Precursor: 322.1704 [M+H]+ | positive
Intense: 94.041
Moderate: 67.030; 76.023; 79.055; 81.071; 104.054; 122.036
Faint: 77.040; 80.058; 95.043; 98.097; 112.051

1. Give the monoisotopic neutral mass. 321.1623
2. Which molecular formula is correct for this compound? C15H23N5OS
3. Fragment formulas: 122.036 C5H4N3O+; 104.054 C4H10NS+; 94.041 C4H4N3+; 81.071 C6H9+; 79.055 C6H7+; 77.040 C6H5+; 76.023 C2H6NS+
4. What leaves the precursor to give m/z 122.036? C10H20N2S
5. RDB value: 7
6. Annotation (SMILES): C1CCC(CNC(=O)c2nccnc2N)(N2CCSCC2)C1
7. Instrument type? Bruker timsTOF Pro 2
8. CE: 60 eV
9. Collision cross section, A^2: 174.1
